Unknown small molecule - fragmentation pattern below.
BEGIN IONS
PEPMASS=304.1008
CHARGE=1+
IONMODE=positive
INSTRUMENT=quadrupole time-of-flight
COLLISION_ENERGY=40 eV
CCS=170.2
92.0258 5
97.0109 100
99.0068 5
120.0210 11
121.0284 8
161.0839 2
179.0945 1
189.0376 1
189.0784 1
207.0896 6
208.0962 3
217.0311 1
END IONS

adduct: [M+H]+
precursor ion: C16H18NO3S+
fragments: 207.0896 C11H13NO3+, 121.0284 C7H5O2+, 120.0210 C7H4O2+, 97.0109 C5H5S+, 92.0258 C6H4O+
formula: C16H17NO3S
groups: amide; alcohol; benzene ring; pyrrolidine; thiophene
smiles: O=C(c1cccc(OCc2cccs2)c1)N1CCC(O)C1
name: (3R)-1-{3-[(thiophen-2-yl)methoxy]benzoyl}pyrrolidin-3-ol
